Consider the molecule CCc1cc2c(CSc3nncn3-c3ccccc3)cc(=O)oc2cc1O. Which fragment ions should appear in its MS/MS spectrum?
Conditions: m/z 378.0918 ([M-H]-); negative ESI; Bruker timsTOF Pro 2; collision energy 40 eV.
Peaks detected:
s [over 30%]: 176.0292 / 202.0641 / 144.0570 / 174.0688 | m [5 to 30%]: 201.0555 / 159.0457 / 173.0608 / 117.0463 | w [up to 5%]: 149.0185 / 306.1130 / 378.0937
